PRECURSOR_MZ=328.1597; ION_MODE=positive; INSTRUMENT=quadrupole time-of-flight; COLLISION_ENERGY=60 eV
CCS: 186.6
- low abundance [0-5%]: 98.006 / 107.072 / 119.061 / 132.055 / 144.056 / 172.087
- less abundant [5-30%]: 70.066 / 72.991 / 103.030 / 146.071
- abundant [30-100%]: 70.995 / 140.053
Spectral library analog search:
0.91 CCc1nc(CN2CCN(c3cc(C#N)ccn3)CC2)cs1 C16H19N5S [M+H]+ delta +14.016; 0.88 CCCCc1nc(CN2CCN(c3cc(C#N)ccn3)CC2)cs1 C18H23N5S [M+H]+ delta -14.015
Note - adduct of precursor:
[M+H]+
Which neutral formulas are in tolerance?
C17H21N5S (+2.0 ppm), C13H21N5O5 (-5.6 ppm), C16H25NO4S (+6.1 ppm); 35 CHNOPSFCl formulas within 10 ppm
Candidate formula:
C17H21N5S
Structure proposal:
CC(C)c1nc(CN2CCN(c3cc(C#N)ccn3)CC2)cs1
Compound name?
2-(4-{[2-(propan-2-yl)-1,3-thiazol-4-yl]methyl}piperazin-1-yl)pyridine-4-carbonitrile
